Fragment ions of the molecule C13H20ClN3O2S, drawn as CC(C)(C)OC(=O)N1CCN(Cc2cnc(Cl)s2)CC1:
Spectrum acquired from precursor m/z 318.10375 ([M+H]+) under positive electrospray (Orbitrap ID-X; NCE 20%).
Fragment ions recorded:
> 30 %:
57.06980 [C4H9+] 131.96690 [C4H3ClNS+] 218.05156 [C8H13ClN3S+] 262.04135 [C9H13ClN3O2S+]
5–30 %:
182.07481 [C8H12N3S+]
≤ 5 %:
85.07590 [C4H9N2+] 129.06581 [C5H9N2O2+]
